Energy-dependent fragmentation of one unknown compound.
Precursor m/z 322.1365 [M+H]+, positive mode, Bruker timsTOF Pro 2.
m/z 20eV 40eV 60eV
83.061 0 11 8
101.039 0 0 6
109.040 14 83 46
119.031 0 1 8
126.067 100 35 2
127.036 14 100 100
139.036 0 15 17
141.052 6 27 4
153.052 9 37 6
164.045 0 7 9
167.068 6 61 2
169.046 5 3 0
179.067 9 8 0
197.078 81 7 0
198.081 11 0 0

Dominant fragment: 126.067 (C5H8N3O+) at low energy, 127.036 (C7H5F2+) at high energy.
Question: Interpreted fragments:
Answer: 197.078 C11H11F2O+, 167.068 C10H9F2+, 153.052 C9H7F2+, 141.052 C8H7F2+, 139.036 C8H5F2+, 127.036 C7H5F2+, 126.067 C5H8N3O+, 109.040 C5H5N2O+
Question: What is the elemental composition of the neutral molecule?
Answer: C16H17F2N3O2
Question: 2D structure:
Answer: Cn1cc(C(=O)NC2(c3ccc(F)cc3F)CCOCC2)cn1
